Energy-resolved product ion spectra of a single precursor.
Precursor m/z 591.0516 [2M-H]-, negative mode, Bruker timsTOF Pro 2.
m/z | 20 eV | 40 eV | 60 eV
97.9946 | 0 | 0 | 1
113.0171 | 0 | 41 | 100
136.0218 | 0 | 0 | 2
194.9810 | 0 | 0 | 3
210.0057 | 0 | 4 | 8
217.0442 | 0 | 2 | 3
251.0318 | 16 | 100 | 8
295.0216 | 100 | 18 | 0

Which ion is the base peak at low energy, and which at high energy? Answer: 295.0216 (C12H11N2O3S2-) and 113.0171 (C4H5N2S-), respectively.
- List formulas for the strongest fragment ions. 295.0216 C12H11N2O3S2-; 251.0318 C11H11N2OS2-; 113.0171 C4H5N2S-
- Based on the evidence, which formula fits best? C12H12N2O3S2
- Structure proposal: CC(C(=O)NCc1nc(C(=O)O)cs1)c1cccs1
